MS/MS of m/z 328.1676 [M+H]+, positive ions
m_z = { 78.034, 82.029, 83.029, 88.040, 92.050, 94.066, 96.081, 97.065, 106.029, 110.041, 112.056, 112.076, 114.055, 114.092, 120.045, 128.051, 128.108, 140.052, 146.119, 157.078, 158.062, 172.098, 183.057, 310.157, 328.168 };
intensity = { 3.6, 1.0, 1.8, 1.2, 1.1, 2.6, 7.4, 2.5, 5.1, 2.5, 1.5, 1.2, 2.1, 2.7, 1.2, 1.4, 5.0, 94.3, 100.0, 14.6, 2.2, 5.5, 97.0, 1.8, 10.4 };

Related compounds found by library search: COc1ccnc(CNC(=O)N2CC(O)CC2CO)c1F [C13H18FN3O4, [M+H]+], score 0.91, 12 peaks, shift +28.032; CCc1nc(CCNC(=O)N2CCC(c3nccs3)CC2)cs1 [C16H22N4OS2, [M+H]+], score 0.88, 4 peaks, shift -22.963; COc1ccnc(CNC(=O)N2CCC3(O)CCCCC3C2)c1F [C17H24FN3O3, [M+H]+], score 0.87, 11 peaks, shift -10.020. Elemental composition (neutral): C15H22FN3O4. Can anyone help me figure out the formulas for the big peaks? 183.057 C8H8FN2O2+; 172.098 C8H14NO3+; 157.078 C7H10FN2O+; 146.119 C7H16NO2+; 140.052 C7H7FNO+; 128.108 C7H14NO+; 106.029 C6H4NO+; 96.081 C6H10N+. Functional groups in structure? alcohol, methoxy, urea, pyridine, pyrrolidine, aryl fluoride. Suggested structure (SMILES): n1ccc(OC)c(F)c1CNC(=O)N1CC(OC)CC1(C)CO. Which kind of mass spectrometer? Bruker timsTOF Pro 2. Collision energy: 20/40/60 eV combined. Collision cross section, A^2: 175.6.
